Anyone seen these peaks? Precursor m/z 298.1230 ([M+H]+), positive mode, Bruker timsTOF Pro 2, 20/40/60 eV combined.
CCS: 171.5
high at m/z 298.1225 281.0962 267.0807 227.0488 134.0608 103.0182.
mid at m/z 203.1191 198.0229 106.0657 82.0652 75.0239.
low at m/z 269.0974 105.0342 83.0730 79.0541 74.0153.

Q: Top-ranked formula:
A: C13H19N3O3S
Q: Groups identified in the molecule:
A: amide; primary amine; sulfonamide; benzene ring; pyrrolidine
Q: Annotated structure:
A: N(C)C(=O)c1ccc(S(=O)(=O)N2CCC(CN)C2)cc1
